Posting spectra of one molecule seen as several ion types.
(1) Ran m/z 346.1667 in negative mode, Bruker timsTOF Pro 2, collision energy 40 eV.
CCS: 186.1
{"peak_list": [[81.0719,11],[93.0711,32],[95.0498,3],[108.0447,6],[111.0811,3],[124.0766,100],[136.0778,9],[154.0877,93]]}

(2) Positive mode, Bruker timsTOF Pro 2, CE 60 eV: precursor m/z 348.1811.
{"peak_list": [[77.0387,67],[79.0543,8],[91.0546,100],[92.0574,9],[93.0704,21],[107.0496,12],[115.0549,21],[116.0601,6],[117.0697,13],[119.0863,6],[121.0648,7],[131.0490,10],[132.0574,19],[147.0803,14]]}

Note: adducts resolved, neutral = 347.1740 from 346.1667 as [M-H]-; 347.1738 from 348.1811 as [M+H]+.
{"formula": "C19H25NO5", "fragments": "from the [M+H]+ precursor, 132.0574 C9H8O+, 115.0549 C9H7+, 93.0704 C7H9+, 91.0546 C7H7+, 77.0387 C6H5+", "smiles": "COc1cccc(C(C)(CC(=O)O)NC(=O)C2CC23CCOCC3)c1"}
